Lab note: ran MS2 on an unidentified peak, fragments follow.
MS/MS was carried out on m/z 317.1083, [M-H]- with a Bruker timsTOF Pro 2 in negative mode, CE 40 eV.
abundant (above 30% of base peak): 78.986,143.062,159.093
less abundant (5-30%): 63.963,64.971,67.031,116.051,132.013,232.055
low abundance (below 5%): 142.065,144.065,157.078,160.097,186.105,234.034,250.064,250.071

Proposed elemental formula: C15H18N4O2S
Assigned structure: CC(NS(=O)(=O)CCCC#N)c1cccc(-n2cccn2)c1
